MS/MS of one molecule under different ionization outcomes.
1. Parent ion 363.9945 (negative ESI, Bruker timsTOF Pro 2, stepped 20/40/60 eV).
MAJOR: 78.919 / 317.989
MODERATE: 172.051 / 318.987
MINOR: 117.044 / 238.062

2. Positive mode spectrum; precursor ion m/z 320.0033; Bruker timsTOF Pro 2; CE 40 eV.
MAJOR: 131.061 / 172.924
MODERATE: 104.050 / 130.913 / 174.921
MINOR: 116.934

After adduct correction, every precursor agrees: 318.9963 from 363.9945 as [M+HCOO]-, 318.9960 from 320.0033 as [M+H]+.
Which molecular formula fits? C13H10BrN3O2
Fragment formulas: from the [M+H]+ precursor, 172.924 C5H2BrO2+; 131.061 C8H7N2+; 116.934 C3H2Br+
Q: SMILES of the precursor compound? O=C(NCc1nc2ccccc2[nH]1)c1ccoc1Br
